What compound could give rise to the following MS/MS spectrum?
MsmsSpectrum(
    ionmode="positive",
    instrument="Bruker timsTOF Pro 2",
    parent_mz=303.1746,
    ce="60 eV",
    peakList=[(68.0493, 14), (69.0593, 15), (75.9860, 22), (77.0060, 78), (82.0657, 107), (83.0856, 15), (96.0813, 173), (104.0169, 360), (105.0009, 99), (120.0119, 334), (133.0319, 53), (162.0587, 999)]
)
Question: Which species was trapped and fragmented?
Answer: [M+H]+
Question: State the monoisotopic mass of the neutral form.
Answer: 302.1664
Question: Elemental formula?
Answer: C14H26N2O3S
Question: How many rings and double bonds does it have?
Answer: 3
Question: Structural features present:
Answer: amide, tertiary amine
Question: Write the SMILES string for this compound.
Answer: CC1CS(=O)(=O)CCN1CC(=O)N(C)C1CCCCC1
Question: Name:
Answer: N-cyclohexyl-N-methyl-2-(3-methyl-1,1-dioxo-1lambda6-thiomorpholin-4-yl)acetamide
